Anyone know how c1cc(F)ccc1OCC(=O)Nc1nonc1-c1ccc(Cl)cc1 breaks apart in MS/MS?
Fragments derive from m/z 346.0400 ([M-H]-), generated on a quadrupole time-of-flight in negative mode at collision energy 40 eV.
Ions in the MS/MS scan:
{"mz": [111.0252,91.0193,193.0413,135.0368],
 "height": [100,7,5,5],
 "annotation": ["C6H4FO-","C6H3O-","",""]}
